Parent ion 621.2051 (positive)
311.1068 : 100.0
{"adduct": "[2M+H]+", "neutral_mass": "310.0987", "formula": "C14H18N2O4S", "instrument": "Bruker timsTOF Pro 2", "collision_energy": "20 eV", "ccs": "236.5"}
